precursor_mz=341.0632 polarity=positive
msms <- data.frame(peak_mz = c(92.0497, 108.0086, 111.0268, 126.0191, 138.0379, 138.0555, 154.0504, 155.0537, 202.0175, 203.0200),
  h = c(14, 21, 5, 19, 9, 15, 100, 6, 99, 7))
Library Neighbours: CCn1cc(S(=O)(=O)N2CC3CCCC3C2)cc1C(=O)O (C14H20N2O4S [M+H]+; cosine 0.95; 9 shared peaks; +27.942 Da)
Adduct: [M+H]+
Neutral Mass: 340.0551
Candidate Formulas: C8H13ClF4N4O4 (-0.7 ppm), C14H16N2O4S2 (+2.3 ppm), C17H13ClN4S (+2.9 ppm), C15H15ClFN2O2P (+4.6 ppm), C9H20ClF2N2O3PS (-8.7 ppm); 120 CHNOPSFCl formulas within 10 ppm
Formula: C14H16N2O4S2
Fragments: 202.0175 C7H8NO4S+, 138.0555 C7H8NO2+, 138.0379 C7H8NS+, 108.0086 C5H2NO2+, 92.0497 C6H6N+
Name: 1-ethyl-4-{4H,5H,6H,7H-thieno[3,2-c]pyridine-5-sulfonyl}-1H-pyrrole-2-carboxylic acid
Smiles: CCn1cc(S(=O)(=O)N2CCc3sccc3C2)cc1C(=O)O
Instrument: Bruker timsTOF Pro 2
Collision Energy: 40 eV
Ccs: 175.5
